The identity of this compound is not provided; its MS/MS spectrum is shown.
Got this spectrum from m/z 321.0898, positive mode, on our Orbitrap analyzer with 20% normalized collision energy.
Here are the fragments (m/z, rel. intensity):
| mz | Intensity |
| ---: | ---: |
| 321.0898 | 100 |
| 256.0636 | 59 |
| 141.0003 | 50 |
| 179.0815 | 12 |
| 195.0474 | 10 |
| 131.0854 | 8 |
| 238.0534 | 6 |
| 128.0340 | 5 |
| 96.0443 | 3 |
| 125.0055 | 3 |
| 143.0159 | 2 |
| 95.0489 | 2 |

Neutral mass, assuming [M+H]+: 321.0898 - 1.0073 = 320.0825 Da.
There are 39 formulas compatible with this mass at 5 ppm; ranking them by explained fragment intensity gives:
C15H16N2O4S -1.7 ppm, 100%
C13H10F2N6O2 -2.5 ppm, 64%
C9H17N6O3PS +1.5 ppm, 63%
C14H14FN4O2P -4.1 ppm, 63%
C10H17ClN6O2S +0.9 ppm, 60%
Since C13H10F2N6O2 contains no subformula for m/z 141.0003, and C15H16N2O4S yields C6H5O2S+, the latter is preferred.
The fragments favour C15H16N2O4S (-1.7 ppm; RDBE 9).
Fragment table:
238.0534 C11H12NO3S+, loss of C4H5NO
195.0474 C10H11O2S+, loss of C5H6N2O2
179.0815 C9H11N2O2+, loss of C6H6O2S
141.0003 C6H5O2S+, loss of C9H12N2O2
96.0443 C5H6NO+, loss of C10H11NO3S
These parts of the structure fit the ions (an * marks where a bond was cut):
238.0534 *C(=O)N1CCC(S(=O)(=O)c2ccccc2)C1
195.0474 *CCC(C*)S(=O)(=O)c1ccccc1
179.0815 *C1CCN(C(=O)c2cc(C)on2)C1
141.0003 *S(=O)(=O)c1ccccc1
Formula C15H16N2O4S - structure Cc1cc(C(=O)N2CCC(S(=O)(=O)c3ccccc3)C2)no1.
